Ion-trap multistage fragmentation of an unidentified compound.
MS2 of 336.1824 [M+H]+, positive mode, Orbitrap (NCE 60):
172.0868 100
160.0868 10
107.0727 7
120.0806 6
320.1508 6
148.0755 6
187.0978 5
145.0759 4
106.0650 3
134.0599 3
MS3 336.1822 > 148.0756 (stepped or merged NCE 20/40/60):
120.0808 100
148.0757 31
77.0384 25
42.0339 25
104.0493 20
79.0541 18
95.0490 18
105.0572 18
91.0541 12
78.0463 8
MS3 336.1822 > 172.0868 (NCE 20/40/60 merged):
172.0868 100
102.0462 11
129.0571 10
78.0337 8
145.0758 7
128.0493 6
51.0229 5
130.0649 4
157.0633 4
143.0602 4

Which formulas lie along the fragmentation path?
C19H22N5O+ -(C10H12N4)-> C9H10NO+
C19H22N5O+ -(C9H12N2O)-> C10H10N3+
{"formula": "C19H21N5O", "smiles": "CN(C)c1cccc(C(=O)NCc2cc(-c3cccnc3)nn2C)c1"}
